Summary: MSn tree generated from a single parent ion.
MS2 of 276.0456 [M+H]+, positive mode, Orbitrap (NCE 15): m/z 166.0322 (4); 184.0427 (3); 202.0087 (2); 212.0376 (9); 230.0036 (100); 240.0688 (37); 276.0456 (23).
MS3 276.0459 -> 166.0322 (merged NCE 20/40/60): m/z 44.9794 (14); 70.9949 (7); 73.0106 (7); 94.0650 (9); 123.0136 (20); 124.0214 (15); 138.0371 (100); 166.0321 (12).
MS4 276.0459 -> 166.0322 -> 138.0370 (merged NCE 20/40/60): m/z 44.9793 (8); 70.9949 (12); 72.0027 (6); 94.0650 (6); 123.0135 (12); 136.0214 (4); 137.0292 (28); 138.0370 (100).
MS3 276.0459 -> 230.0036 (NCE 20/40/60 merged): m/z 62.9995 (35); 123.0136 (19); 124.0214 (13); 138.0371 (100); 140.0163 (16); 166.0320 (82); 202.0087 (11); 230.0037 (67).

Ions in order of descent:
C11H15ClNO3S+ -(C3H7ClO2)-> C8H8NOS+ -(CO)-> C7H8NS+
C11H15ClNO3S+ -(C2H6O)-> C9H9ClNO2S+
Q: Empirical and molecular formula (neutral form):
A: C11H14ClNO3S
Q: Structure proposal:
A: CCOC(=O)C(=C(O)C(C)Cl)c1nc(C)cs1
